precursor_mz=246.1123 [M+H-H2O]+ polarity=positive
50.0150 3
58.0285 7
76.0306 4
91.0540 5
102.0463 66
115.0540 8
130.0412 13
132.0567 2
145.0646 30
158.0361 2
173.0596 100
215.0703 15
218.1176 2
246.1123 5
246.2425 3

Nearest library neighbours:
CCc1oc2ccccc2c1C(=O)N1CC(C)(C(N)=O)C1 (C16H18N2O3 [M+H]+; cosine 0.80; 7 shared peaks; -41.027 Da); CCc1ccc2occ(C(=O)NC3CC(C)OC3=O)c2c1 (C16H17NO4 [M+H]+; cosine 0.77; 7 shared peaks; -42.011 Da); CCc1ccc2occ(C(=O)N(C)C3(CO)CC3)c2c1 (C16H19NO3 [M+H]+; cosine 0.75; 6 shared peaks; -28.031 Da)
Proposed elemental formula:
C14H17NO4
Fragment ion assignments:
215.0703 C13H11O3+, 173.0596 C11H9O2+, 145.0646 C10H9O+, 130.0412 C9H6O+, 102.0463 C8H6+
Diagnostic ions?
91.0540 = benzyl/tropylium
Structural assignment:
COc1ccc(C2C(C(=O)O)CCC(=O)N2C)cc1
Instrument:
Orbitrap ID-X, MSn scans merged into one pseudo-MS2
Energy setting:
NCE 15/20/40/60 merged
